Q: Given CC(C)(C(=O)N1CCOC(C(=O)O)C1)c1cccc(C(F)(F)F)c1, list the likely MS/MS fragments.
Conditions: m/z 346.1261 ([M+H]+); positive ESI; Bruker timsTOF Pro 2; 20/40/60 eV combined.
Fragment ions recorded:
# dominant (over 30%)
159.0420,187.0735 [C10H10F3+]
# intermediate (5 to 30%)
86.0601 [C4H8NO+],109.0452 [C7H6F+],132.0658 [C5H10NO3+],346.1270 [C16H19F3NO4+]
